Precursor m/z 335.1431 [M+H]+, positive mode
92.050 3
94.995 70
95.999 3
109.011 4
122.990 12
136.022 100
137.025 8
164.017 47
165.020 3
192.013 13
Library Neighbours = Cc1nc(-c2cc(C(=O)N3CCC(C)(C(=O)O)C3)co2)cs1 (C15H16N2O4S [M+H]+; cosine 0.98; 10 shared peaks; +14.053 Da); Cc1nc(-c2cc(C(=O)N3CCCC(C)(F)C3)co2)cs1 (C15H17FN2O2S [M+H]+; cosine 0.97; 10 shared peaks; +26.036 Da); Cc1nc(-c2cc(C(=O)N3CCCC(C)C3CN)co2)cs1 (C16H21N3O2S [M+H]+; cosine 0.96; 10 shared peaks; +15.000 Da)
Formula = C17H22N2O3S
Fragments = 192.013 C9H6NO2S+, 164.017 C8H6NOS+, 136.022 C7H6NS+, 92.050 C6H6N+
Smiles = CCCC1(CO)CCN(C(=O)c2coc(-c3csc(C)n3)c2)C1
Instrument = Bruker timsTOF Pro 2
Collision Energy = 60 eV
Ccs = 184.8
